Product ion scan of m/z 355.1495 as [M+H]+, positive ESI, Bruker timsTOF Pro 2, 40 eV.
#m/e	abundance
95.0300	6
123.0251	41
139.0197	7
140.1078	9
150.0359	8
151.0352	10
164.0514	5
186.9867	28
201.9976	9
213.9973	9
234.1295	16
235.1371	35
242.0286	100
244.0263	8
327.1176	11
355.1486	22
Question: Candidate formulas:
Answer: C17H23FN2O3S (+2.5 ppm), C15H27ClO7 (-6.5 ppm), C15H23ClN6S (+8.1 ppm); 75 CHNOPSFCl formulas within 10 ppm
Question: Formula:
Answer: C17H23FN2O3S
Question: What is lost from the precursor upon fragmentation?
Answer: C2H4 (ethylene) to 327.1176
Question: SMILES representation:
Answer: O=C(c1ccc(F)c(S(=O)(=O)N2CCC2)c1)N1CCCCCCC1
